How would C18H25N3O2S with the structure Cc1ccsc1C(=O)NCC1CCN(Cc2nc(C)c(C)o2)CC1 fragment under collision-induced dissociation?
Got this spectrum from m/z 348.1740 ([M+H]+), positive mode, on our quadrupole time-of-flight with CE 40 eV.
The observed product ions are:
big peaks: m/z 125.0063 [C6H5OS+], 251.1221 [C13H19N2OS+]
mid-size peaks: m/z 110.0606 [C6H8NO+], 110.0970 [C7H12N+], 208.0801 [C11H14NOS+]
small peaks: m/z 98.0970 [C6H12N+], 127.0029, 253.1191
Collision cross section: 184.6
